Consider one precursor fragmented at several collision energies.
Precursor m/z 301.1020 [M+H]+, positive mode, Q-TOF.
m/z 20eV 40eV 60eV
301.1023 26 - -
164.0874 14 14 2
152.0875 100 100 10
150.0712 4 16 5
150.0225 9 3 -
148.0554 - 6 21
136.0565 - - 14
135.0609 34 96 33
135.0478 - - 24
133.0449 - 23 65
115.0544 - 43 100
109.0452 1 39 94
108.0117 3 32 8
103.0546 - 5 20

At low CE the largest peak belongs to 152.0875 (C9H11FN+); by high CE, 115.0544 (C9H7+) is largest.
fragments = 164.0874 C10H11FN+, 152.0875 C9H11FN+, 150.0712 C9H9FN+, 148.0554 C9H7FN+, 136.0565 C8H7FN+, 135.0609 C9H8F+, 133.0449 C9H6F+, 115.0544 C9H7+
formula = C13H17FN2O3S
smiles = CN(C)S(=O)(=O)CC(=O)NC1CC1c1cccc(F)c1
